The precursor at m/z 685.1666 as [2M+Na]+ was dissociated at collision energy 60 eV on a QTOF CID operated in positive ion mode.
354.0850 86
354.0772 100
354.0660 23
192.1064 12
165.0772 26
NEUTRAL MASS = 331.0878
FORMULA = C17H17NO4S
